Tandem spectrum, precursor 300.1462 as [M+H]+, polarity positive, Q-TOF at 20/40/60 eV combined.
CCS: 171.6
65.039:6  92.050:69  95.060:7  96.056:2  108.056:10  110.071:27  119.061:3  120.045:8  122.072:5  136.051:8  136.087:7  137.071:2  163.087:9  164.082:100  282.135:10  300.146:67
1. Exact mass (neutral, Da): 299.1382
2. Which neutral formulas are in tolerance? C12H18FN5O3 (-1.5 ppm), C15H17N5O2 (+2.3 ppm), C7H22ClN9S (-6.1 ppm); 26 CHNOPSFCl formulas within 10 ppm
3. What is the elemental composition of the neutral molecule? C15H17N5O2
4. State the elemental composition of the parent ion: C15H18N5O2+
5. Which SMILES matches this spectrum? Cc1cccc(C(=O)NC2CCN(c3cnn(C)c3)C2=O)n1
